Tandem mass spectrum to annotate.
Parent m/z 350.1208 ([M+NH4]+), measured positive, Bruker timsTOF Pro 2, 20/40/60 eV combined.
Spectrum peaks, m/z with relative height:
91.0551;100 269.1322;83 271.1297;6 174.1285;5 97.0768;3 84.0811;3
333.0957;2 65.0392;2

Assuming [M+NH4]+, subtracting the adduct gives 350.1208 - 18.0338 = 332.0870 Da for the neutral.
87 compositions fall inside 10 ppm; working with C13H20N2O4S2 (+1.6 ppm; RDBE 5).
Going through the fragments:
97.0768 C5H9N2+, loss of C8H15NO4S2
91.0551 C7H7+, loss of C6H17N3O4S2; benzyl/tropylium
84.0811 C5H10N+, loss of C8H14N2O4S2; tetrahydropyridinium (piperidine type)
Putative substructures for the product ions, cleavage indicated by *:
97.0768 *NC1CCCN(*)C1
91.0551 *Cc1ccccc1
84.0811 *C1CCCN(*)C1
Formula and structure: C13H20N2O4S2; CS(=O)(=O)NC1CCCN(S(=O)(=O)Cc2ccccc2)C1
